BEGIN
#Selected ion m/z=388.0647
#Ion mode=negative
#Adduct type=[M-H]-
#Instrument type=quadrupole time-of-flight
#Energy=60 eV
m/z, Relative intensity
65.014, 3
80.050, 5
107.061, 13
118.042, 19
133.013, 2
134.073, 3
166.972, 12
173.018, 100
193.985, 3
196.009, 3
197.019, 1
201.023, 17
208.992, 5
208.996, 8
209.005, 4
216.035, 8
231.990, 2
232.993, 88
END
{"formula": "C17H16ClN5O2S", "fragments": "173.018 C9H5N2S-, 118.042 C6H4N3-, 107.061 C6H7N2-", "smiles": "CC1(Cn2cc(C(=O)Nc3nc(-c4ccccc4Cl)cs3)nn2)COC1"}
